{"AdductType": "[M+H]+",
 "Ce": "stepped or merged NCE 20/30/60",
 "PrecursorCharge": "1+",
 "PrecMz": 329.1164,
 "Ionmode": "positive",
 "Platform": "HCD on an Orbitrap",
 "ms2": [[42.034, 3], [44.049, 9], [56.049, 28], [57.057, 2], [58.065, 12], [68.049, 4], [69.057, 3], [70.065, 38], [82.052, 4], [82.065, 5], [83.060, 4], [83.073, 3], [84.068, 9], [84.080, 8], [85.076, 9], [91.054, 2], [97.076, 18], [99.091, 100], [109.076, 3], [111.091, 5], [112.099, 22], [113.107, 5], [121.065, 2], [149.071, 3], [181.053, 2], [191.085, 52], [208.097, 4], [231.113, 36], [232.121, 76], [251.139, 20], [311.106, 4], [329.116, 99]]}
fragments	232.121 C13H16N2O2+, 231.113 C13H15N2O2+, 191.085 C7H15N2O2S+, 99.091 C5H11N2+, 70.065 C4H8N+
formula	C14H20N2O5S
smiles	CS(=O)(=O)N1CCN(CCOc2cccc(C(=O)O)c2)CC1
